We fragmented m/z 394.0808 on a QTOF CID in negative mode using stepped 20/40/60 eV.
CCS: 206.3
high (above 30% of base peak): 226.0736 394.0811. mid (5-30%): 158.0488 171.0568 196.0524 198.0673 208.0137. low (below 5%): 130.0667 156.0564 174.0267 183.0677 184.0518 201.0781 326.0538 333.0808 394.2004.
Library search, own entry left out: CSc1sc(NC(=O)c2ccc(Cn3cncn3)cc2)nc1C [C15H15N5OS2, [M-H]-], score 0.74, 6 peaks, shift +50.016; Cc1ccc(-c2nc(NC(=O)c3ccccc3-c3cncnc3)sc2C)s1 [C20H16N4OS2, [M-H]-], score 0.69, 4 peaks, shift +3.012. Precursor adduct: [M-H]-. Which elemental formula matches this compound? C19H17N5OS2. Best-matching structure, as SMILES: Cc1ccc(-c2nc(NC(=O)c3ccc(Cc4nnc[nH]4)cc3)sc2C)s1.
